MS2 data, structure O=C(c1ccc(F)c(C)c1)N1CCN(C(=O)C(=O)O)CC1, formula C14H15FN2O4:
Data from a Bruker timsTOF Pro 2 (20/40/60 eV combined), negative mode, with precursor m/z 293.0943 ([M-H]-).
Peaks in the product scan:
109.0465	23 = C7H6F-
111.0550	3 = C5H7N2O-
134.0413	3 = C8H5FN-
137.0397	2
164.0519	44 = C9H7FNO-
166.0671	16 = C9H9FNO-
176.0519	7 = C10H7FNO-
178.0674	3 = C10H9FNO-
190.0669	3 = C11H9FNO-
219.0943	57 = C12H12FN2O-
221.1103	100 = C12H14FN2O-
265.0991	4 = C13H14FN2O3-
